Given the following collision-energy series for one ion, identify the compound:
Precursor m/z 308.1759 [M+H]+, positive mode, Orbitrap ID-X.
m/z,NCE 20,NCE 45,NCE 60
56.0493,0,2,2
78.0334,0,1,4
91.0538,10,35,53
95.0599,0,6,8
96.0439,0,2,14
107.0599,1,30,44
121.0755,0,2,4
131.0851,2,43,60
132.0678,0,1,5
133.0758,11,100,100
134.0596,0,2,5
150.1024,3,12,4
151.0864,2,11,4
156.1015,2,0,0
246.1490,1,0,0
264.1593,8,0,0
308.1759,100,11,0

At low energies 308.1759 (C19H22N3O+) dominates the spectrum; 133.0758 (C8H9N2+) does so at high energies.
Question: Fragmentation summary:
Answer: 151.0864 C8H11N2O+, 150.1024 C8H12N3+, 133.0758 C8H9N2+, 131.0851 C10H11+, 107.0599 C6H7N2+, 96.0439 C5H6NO+, 91.0538 C7H7+
Question: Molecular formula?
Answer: C19H21N3O
Question: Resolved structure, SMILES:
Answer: O=C(NC1CN(c2ccccn2)C1)C1CCCc2ccccc21
